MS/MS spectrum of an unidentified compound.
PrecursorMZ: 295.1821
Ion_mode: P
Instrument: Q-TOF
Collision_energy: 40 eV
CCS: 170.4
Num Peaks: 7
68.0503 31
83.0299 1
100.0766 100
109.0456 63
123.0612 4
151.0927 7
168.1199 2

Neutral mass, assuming [M+H]+: 295.1821 - 1.0073 = 294.1748 Da.
With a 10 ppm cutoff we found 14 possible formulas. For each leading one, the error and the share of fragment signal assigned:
C16H23FN2O2 +1.6 ppm, 100%
C13H24F2N2O3 -2.3 ppm, 63%
C19H22N2O +5.5 ppm, 63%
C9H20F2N8O +6.8 ppm, 67%
Fragment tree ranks C16H23FN2O2 first (+1.6 ppm, RDBE 6).
Diagnostic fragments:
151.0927 C10H12F+, loss of C6H12N2O2
123.0612 C8H8F+, loss of C8H16N2O2
109.0456 C7H6F+, loss of C9H18N2O2; fluorobenzyl
100.0766 C5H10NO+, loss of C11H14FNO
68.0503 C4H6N+, loss of C12H18FNO2
Cleaved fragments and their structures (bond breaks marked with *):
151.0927 *CC(C)(C)c1ccccc1F
100.0766 *C1CC(OC)CN1
68.0503 *C1CNC(*)C1
Final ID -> COC1CNC(C(=O)NCC(C)(C)c2ccccc2F)C1 | C16H23FN2O2
